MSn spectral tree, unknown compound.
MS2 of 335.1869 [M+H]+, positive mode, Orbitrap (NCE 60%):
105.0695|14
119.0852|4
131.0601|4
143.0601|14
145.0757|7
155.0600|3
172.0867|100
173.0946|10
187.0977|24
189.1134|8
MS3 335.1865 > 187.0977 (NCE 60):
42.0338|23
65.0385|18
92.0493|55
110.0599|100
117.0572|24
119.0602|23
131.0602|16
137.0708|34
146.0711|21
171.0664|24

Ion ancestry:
C20H23N4O+ -(C10H12O)-> C10H11N4+
FORMULA: C20H22N4O
SMILES: Cc1ccccc1CCC(=O)NCc1ccc(-c2cnn(C)c2)nc1
